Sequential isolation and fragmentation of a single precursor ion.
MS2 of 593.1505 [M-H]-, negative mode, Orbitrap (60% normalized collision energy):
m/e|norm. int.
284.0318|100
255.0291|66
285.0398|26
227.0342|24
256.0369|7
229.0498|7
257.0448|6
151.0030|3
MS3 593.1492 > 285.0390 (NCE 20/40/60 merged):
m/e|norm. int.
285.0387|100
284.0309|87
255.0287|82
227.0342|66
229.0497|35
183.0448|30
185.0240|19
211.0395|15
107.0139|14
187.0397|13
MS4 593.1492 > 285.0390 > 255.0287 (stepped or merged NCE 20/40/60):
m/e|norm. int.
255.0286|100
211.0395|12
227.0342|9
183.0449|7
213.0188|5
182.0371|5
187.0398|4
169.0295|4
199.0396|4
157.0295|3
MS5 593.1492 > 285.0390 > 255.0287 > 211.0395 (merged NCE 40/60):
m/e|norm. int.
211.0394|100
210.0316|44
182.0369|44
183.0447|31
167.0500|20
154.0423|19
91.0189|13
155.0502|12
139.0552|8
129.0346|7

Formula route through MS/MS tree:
C27H29O15- -(C12H20O9)-> C15H9O6- -(CH2O)-> C14H7O5- -(CO2)-> C13H7O3-
Question: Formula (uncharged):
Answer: C27H30O15
Question: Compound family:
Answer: Phenylpropanoids and polyketides > Flavonoids > Flavonoid glycosides
Question: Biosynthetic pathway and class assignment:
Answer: Shikimates and Phenylpropanoids; Flavonoids; Flavonols
Question: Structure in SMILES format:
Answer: CC1OC(OCC2OC(Oc3c(-c4ccc(O)cc4)oc4cc(O)cc(O)c4c3=O)C(O)C(O)C2O)C(O)C(O)C1O
Question: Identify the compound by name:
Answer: Kaempferol 3-robinobioside
Question: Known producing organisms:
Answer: Ginkgo biloba, Camellia sinensis and 136 more
